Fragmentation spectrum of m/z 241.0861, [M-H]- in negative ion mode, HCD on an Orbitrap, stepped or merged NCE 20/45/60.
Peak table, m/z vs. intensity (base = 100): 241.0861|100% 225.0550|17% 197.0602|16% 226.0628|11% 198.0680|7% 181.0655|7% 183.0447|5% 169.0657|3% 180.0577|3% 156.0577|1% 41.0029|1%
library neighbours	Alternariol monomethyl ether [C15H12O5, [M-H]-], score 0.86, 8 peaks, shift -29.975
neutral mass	242.0943
formula	C15H14O3
class	Phenylpropanoids and polyketides > Stilbenes
smiles	c1cc(O)cc(C=Cc2cc(O)cc(OC)c2)c1
name	Thunalbene
reported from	Pholidota chinensis
